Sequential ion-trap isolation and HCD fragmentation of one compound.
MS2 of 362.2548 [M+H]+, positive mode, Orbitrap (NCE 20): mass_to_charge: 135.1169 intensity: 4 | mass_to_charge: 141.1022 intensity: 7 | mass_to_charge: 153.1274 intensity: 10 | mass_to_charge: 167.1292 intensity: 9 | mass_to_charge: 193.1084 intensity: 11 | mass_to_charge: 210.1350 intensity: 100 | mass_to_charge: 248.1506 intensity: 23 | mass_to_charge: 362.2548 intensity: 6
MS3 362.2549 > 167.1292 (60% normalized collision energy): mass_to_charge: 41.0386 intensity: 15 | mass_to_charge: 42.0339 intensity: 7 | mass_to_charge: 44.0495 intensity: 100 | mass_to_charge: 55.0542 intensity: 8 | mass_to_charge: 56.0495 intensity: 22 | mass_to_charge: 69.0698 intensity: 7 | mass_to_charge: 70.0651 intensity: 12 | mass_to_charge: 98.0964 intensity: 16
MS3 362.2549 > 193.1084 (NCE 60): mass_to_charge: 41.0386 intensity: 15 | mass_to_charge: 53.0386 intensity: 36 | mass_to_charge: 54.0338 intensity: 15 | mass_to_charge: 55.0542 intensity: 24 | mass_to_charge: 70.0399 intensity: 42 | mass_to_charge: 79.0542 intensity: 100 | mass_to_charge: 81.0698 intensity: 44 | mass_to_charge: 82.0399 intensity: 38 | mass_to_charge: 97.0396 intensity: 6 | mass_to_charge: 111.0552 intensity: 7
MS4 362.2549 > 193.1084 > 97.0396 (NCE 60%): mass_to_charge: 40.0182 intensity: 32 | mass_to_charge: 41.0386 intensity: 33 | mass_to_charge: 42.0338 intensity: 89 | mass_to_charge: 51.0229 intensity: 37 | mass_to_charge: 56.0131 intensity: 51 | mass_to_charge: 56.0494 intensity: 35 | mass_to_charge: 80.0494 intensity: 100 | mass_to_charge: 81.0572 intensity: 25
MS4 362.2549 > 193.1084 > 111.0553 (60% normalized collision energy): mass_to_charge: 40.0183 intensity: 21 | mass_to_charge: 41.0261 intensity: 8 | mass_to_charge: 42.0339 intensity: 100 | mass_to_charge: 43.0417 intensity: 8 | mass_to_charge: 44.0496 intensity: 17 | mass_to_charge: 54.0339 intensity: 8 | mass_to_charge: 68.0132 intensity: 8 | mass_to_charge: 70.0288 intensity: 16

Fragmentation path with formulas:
C19H32N5O2+ -(C11H17NO2)-> C8H15N4+
C19H32N5O2+ -(C10H19NO)-> C9H13N4O+ -(C5H8N2)-> C4H5N2O+
C19H32N5O2+ -(C10H19NO)-> C9H13N4O+ -(C4H6N2)-> C5H7N2O+
1. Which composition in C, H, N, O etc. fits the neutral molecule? C19H31N5O2
2. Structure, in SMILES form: O=C(NC1CCOC2(CCCCC2)C1)N1CCCC(Cn2ccnn2)C1
3. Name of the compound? N-{1-oxaspiro[5.5]undecan-4-yl}-3-[(1H-1,2,3-triazol-1-yl)methyl]piperidine-1-carboxamide
